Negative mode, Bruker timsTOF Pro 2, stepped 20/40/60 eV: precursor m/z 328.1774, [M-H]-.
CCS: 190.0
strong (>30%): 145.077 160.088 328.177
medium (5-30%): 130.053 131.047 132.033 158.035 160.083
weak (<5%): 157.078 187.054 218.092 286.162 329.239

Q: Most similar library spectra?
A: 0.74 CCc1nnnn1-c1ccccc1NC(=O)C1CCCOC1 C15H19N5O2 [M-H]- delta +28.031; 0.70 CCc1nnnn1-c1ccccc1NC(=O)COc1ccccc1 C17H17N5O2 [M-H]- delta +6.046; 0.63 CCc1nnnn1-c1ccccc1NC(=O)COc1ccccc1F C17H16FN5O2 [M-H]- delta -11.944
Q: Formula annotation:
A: C17H23N5O2
Q: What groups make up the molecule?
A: amide; benzene ring
Q: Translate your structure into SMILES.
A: n1(-c2ccccc2NC(=O)COC2CCCCC2)nnnc1CC
